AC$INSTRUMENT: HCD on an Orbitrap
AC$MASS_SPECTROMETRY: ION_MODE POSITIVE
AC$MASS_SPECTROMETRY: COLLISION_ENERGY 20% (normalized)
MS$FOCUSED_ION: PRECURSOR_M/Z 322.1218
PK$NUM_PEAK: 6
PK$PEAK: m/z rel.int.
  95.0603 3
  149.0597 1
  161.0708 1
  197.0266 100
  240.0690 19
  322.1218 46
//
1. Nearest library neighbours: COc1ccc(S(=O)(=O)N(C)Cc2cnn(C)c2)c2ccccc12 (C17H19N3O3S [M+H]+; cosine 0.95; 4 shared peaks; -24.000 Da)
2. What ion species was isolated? [M+H]+
3. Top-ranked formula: C15H19N3O3S
4. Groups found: sulfonamide; benzene ring; pyrazole
5. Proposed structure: CC1Cc2cc(S(=O)(=O)N(C)Cc3cnn(C)c3)ccc2O1
